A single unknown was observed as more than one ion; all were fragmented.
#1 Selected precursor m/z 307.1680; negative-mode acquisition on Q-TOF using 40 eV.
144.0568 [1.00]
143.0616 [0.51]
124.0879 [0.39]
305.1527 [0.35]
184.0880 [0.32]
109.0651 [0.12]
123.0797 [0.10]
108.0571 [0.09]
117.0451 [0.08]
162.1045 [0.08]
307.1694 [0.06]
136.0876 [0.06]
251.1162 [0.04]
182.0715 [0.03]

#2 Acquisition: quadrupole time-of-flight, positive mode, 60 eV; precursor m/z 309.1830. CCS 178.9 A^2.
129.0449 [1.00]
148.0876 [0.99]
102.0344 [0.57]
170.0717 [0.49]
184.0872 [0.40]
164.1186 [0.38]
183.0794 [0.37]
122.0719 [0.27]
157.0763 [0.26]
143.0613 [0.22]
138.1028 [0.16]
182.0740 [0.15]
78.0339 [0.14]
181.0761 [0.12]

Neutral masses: 308.1753 from 307.1680 as [M-H]-; 308.1757 from 309.1830 as [M+H]+.
- Which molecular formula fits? C17H20N6
- MS2 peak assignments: from the [M+H]+ precursor, 184.0872 C11H10N3+; 170.0717 C10H8N3+; 164.1186 C9H14N3+; 148.0876 C8H10N3+; 129.0449 C8H5N2+
- Elucidated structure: CC(C)c1nc2n(n1)CC(Nc1cnc3ccccc3n1)CC2
